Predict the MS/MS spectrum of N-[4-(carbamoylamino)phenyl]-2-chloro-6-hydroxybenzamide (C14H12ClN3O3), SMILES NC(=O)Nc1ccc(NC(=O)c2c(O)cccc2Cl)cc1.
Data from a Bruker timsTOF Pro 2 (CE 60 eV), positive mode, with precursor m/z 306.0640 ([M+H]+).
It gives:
* 65.0394 [4]
* 72.9847 [16]
* 80.0504 [22]
* 82.0661 [3]
* 90.0347 [7]
* 91.0184 [5]
* 92.0504 [42]
* 93.0579 [30]
* 99.0003 [93]
* 107.0611 [100]
* 109.0767 [15]
* 135.0558 [22]
* 154.9901 [80]
CCS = 173.4
